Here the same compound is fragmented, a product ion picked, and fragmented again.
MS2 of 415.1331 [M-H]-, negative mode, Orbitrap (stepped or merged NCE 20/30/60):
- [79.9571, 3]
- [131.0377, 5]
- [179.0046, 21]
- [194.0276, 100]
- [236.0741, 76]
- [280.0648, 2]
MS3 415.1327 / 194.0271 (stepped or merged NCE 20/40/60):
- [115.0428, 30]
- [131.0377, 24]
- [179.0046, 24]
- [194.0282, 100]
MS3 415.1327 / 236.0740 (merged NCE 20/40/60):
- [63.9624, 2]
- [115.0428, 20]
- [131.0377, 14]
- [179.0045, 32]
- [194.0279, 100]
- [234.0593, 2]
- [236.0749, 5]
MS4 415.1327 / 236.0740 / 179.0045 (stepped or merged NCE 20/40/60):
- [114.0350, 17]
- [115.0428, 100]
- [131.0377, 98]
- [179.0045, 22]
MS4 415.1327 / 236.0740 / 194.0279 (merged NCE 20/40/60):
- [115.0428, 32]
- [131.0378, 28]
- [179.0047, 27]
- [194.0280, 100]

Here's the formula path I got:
C21H23N2O5S-, minus C12H15NO3 gives C9H8NO2S-
C21H23N2O5S-, minus C9H9NO3 gives C12H14NO2S-, minus C4H9 gives C8H5NO2S-
C21H23N2O5S-, minus C9H9NO3 gives C12H14NO2S-, minus C3H6 gives C9H8NO2S-
formula	C21H24N2O5S
smiles	CCCn1cc(S(=O)(=O)CC(=O)Nc2ccc(OC)cc2OC)c2ccccc21
